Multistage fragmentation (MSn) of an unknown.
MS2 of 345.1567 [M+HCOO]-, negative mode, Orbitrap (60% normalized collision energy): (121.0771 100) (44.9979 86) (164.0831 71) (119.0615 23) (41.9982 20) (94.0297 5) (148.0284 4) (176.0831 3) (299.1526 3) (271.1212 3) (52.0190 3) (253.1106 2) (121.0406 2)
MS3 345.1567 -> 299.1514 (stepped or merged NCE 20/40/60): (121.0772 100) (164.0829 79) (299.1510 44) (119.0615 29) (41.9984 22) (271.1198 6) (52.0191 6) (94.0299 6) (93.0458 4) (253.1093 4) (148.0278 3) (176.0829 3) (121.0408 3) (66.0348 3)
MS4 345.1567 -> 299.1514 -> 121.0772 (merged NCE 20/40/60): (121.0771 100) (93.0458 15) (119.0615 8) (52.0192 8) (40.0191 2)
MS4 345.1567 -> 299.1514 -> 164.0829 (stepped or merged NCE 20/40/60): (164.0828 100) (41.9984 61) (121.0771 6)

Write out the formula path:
C17H21N4O4- -(CH2O2)-> C16H19N4O2- -(C9H10N2O2)-> C7H9N2-
C17H21N4O4- -(CH2O2)-> C16H19N4O2- -(C8H9NO)-> C8H10N3O-
formula: C16H20N4O2
name: N-[(2-ETHOXYPYRIDIN-3-YL)METHYL]-4,5,6,7-TETRAHYDRO-1H-INDAZOLE-3-CARBOXAMIDE
smiles: C(NC(=O)c1n[nH]c2c1CCCC2)c1cccnc1OCC
